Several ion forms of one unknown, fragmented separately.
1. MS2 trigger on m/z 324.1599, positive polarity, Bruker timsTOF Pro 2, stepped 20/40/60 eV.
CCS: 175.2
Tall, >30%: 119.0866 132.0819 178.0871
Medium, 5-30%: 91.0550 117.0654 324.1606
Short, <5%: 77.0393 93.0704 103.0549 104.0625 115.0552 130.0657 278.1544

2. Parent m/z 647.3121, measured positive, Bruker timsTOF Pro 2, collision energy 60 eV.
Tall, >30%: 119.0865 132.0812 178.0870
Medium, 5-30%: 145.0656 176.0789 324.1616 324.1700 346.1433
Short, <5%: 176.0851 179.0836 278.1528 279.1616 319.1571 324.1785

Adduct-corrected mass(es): 323.1526 from 324.1599 as [M+H]+; 323.1524 from 647.3121 as [2M+H]+.
{"formula": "C20H21NO3", "fragments": "from the [2M+H]+ precursor, 324.1616 C20H22NO3+; 178.0870 C10H12NO2+; 145.0656 C10H9O+; 132.0812 C9H10N+; 119.0865 C9H11+", "smiles": "c1cccc2c1N(C(=O)Cc1cc(C)ccc1C)CCC2C(=O)O"}
